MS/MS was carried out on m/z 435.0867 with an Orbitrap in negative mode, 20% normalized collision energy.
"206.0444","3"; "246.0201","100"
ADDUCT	[M-H]-
NEUTRAL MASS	436.0938
FORMULA	C22H17ClN4O4
FRAGMENTS	246.0201 C15H4NO3-
GROUPS	amide; methoxy; benzene ring; pyridine; aryl chloride
SMILES	COc1ccc(-c2nnc(COc3ccc(NC(=O)c4cccnc4Cl)cc3)o2)cc1
NAME	2-CHLORO-N-(4-{[5-(4-METHOXYPHENYL)-1,3,4-OXADIAZOL-2-YL]METHOXY}PHENYL)PYRIDINE-3-CARBOXAMIDE
